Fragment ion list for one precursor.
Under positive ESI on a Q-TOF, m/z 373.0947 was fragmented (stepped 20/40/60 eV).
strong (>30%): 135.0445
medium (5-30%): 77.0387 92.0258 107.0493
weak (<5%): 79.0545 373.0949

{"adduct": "[M+H]+", "precursor_ion": "C15H16F3N4O2S+", "fragments": "135.0445 C8H7O2+; 107.0493 C7H7O+; 77.0387 C6H5+", "diagnostic_ions": "135.0445 = methylenedioxybenzyl or methoxybenzoyl, 77.0387 = phenyl", "formula": "C15H15F3N4O2S", "rdbe": "9", "smiles": "COc1cccc(C(=O)N2CCN(c3nc(C(F)(F)F)ns3)CC2)c1"}
